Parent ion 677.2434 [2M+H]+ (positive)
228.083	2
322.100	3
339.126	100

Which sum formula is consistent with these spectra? C18H15FN4O2. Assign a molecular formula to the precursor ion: C36H31F2N8O4+. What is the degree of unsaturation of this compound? 13. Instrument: Bruker timsTOF Pro 2. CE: 20 eV. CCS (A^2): 264.1.
